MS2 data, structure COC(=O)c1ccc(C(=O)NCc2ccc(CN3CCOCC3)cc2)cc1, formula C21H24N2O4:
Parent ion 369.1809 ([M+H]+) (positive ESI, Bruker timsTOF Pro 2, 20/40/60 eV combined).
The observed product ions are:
strong (>30%): 163.0396 282.1132
medium (5-30%): 103.0180 135.0445 369.1813
weak (<5%): 75.0227 77.0388 120.0207
